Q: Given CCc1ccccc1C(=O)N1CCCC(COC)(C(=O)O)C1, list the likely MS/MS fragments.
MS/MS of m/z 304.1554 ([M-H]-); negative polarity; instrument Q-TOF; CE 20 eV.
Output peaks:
145.065 <0.030>
158.061 <0.103>
226.124 <0.099>
228.139 <1.000>
260.165 <0.545>
304.155 <0.578>
